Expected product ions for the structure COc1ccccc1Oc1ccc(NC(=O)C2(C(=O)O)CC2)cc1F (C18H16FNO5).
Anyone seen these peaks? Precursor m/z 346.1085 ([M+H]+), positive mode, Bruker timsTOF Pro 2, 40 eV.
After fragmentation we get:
5 to 30%: 85.029 [C4H5O2+]; 123.044 [C7H7O2+]; 199.064 [C9H10FNO3+]; 204.046 [C11H7FNO2+]; 205.053; 219.069 [C12H10FNO2+]; 232.078 [C13H11FNO2+]; 293.067 [C17H11NO4+]; 294.073; 312.067 [C17H11FNO4+]
over 30%: 77.039 [C6H5+]; 95.013 [C5H3O2+]; 95.050 [C6H7O+]; 113.024 [C5H5O3+]; 234.093 [C13H13FNO2+]; 292.061 [C17H10NO4+]
Collision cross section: 185.7
